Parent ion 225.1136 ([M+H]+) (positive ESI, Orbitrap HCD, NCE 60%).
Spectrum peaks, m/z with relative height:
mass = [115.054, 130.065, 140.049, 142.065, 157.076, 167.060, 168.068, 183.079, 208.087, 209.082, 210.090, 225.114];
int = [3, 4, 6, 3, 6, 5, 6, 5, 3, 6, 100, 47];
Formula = C13H12N4
Name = PhIP
Smiles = c12cc(-c3ccccc3)cnc1nc(N)n2C
